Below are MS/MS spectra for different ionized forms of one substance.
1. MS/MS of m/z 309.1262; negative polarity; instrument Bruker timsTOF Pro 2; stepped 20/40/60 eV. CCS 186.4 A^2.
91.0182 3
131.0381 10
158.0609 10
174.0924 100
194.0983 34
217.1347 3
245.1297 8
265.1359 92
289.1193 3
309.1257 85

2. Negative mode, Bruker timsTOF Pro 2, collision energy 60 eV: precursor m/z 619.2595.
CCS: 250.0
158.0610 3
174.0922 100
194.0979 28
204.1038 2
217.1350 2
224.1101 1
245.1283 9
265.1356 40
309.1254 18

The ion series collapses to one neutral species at 310.1335 from 309.1262 as [M-H]-, 310.1334 from 619.2595 as [2M-H]-.
Which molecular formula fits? C15H19FN2O4
Assign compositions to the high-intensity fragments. from the [2M-H]- precursor, 309.1254 C15H18FN2O4-; 265.1356 C14H18FN2O2-; 245.1283 C14H17N2O2-; 174.0922 C11H12NO-; 158.0610 C10H8NO-
Connectivity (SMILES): CC(C)CC(=O)Nc1ccc(C(=O)NC(C)C(=O)O)cc1F
